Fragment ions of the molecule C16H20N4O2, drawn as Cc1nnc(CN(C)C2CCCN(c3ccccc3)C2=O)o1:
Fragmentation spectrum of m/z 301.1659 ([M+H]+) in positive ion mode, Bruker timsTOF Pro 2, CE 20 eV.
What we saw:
INTENSE | 217.135
MODERATE | 146.097 / 189.140 / 301.167
